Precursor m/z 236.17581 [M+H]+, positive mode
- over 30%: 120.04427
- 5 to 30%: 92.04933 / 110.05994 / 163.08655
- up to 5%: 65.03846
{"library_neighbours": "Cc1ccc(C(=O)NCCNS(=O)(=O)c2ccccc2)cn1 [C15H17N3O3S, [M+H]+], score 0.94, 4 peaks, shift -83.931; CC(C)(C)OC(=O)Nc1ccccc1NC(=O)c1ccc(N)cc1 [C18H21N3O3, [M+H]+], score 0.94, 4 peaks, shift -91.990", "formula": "C13H21N3O", "precursor_ion": "C13H22N3O+", "fragments": "163.08655 C9H11N2O+; 120.04427 C7H6NO+; 92.04933 C6H6N+", "neutral_losses": "C4H11N (diethylamine) to 163.08655", "class": "Benzoic acids and derivatives", "smiles": "c1(N)ccc(C(=O)NCCN(CC)CC)cc1", "name": "Procainamide", "instrument": "Orbitrap ID-X", "collision_energy": "NCE 60%"}
